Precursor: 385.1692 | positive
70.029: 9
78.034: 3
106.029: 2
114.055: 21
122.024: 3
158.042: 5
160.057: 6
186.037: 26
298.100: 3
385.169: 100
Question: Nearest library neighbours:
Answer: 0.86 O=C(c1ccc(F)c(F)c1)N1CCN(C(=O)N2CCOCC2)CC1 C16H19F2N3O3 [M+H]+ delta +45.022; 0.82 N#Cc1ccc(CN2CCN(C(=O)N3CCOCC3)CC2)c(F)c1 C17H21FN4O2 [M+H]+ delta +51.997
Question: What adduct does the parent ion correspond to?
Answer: [M+H]+
Question: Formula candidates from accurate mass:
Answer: C12H26ClFN8OS (-0.9 ppm), C17H22F2N4O4 (+2.6 ppm), C19H29ClN2O2S (-5.0 ppm), C18H34Cl2O2S (-9.7 ppm), C15H30ClN2O5P (+10.0 ppm); 99 CHNOPSFCl formulas within 10 ppm
Question: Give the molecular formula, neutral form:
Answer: C17H22F2N4O4
Question: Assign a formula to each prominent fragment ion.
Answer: 298.100 C13H14F2N3O3+, 186.037 C8H6F2NO2+, 160.057 C7H8F2NO+, 158.042 C7H6F2NO+, 114.055 C5H8NO2+, 70.029 C3H4NO+
Question: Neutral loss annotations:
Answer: C4H9NO (morpholine) to 298.100
Question: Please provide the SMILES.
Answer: O=C(c1ccnc(OCC(F)F)c1)N1CCN(C(=O)N2CCOCC2)CC1
Question: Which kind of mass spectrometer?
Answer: Bruker timsTOF Pro 2
Question: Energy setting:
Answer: 20/40/60 eV combined
Question: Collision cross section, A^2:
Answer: 185.7
